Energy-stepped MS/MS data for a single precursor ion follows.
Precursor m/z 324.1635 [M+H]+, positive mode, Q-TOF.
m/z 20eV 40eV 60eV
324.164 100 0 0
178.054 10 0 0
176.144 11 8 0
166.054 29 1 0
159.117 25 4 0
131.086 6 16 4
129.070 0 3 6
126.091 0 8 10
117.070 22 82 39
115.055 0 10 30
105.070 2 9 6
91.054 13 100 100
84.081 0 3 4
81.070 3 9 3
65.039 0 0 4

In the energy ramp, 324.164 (C17H26NO3S+) starts as the base peak and 91.054 (C7H7+) ends as it.
Q: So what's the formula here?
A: C17H25NO3S
Q: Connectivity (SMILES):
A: CCCS(=O)(=O)CC(=O)N1CCCCC1Cc1ccccc1
